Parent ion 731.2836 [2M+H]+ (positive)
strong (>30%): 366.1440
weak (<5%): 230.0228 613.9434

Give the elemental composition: C20H19N3O4. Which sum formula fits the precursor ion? C40H39N6O8+. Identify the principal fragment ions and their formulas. 366.1440 C20H20N3O4+. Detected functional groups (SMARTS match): amide; lactam; benzene ring. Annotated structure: c1(C(=O)Nc2cccc(N3CCCCC3=O)c2)cccc2c1oc(=O)n2C. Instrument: Bruker timsTOF Pro 2. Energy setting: 20 eV. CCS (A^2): 264.5.
